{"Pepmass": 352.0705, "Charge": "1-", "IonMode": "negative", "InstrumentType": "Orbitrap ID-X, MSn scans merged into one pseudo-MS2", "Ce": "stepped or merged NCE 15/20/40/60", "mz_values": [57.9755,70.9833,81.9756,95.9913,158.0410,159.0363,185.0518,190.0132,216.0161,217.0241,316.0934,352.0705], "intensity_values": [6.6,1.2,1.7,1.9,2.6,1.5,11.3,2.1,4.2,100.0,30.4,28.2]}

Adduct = [M+Cl]-
Formula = C16H16FN3OS
Smiles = CC(C)(C)NC(=O)c1csc2nc(-c3ccc(F)cc3)cn12
